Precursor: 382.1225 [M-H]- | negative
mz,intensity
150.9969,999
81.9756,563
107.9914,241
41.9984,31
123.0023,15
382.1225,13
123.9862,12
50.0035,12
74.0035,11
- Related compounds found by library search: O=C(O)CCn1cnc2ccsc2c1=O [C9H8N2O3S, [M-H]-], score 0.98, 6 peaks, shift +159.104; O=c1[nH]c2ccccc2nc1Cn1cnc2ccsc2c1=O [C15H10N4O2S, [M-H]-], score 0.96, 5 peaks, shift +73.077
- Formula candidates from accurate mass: C20H21N3O3S (-1.5 ppm), C11H23FN7O3PS (-1.8 ppm), C14H27Cl2N5OS (-4.1 ppm); 58 CHNOPSFCl formulas within 5 ppm
- What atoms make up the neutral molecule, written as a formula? C20H21N3O3S
- Any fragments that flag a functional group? 41.9984 = cyanate
- Report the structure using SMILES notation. O=C(NCCn1cnc2ccsc2c1=O)C1(c2ccccc2)CCOCC1
- MS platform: Orbitrap ID-X, MSn scans merged into one pseudo-MS2
- Collision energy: merged NCE 20/30/40/60
